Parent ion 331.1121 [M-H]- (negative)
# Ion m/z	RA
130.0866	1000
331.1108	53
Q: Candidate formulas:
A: C17H20N2O3S (-0.3 ppm), C12H23F2O6P (-2.0 ppm), C10H26ClN4O2PS (-2.7 ppm), C18H21O4P (+4.9 ppm); 36 CHNOPSFCl formulas within 5 ppm
Q: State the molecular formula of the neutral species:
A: C17H20N2O3S
Q: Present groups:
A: carboxylic acid; amide; benzene ring; thiazole
Q: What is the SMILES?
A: CC(C)CC(NC(=O)Cc1csc(-c2ccccc2)n1)C(=O)O
Q: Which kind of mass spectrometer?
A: Orbitrap ID-X, MSn scans merged into one pseudo-MS2
Q: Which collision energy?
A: merged NCE 20/30/40/60
